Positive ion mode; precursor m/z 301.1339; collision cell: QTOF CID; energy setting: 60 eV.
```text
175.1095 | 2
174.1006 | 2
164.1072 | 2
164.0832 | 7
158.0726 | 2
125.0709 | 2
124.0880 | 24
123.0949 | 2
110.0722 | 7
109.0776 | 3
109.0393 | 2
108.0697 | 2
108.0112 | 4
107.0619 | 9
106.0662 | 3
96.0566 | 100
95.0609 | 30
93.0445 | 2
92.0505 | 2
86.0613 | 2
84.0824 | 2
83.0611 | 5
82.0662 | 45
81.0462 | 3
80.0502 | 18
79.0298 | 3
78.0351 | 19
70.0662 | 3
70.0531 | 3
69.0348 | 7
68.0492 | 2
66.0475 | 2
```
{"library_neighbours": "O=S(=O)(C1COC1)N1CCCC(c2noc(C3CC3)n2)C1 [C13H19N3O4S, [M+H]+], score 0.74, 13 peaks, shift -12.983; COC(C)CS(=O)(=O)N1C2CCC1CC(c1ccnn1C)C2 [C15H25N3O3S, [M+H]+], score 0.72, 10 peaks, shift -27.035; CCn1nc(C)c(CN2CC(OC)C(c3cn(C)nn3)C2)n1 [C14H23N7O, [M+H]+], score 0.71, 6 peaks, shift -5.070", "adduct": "[M+H]+", "formula": "C12H20N4O3S", "fragments": "124.0880 C6H10N3+; 107.0619 C6H7N2+; 95.0609 C5H7N2+; 82.0662 C5H8N+; 80.0502 C5H6N+", "rdbe": "5", "name": "3-(5-cyclopropyl-1,2,4-oxadiazol-3-yl)-N,N-dimethylpiperidine-1-sulfonamide", "smiles": "CN(C)S(=O)(=O)N1CCCC(c2noc(C3CC3)n2)C1"}
